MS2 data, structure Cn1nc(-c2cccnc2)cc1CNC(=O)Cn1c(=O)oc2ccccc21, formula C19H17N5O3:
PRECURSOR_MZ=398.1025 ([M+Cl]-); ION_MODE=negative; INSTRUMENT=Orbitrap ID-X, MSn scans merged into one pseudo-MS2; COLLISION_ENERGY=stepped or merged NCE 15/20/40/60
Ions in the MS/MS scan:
120.0449 = 100% (C7H6NO-); 148.0396 = 50%; 362.1241 = 37% (C19H16N5O3-); 93.0343 = 16%; 134.0241 = 8%; 118.0294 = 8% (C7H4NO-); 92.0501 = 8% (C6H6N-); 146.0480 = 5%
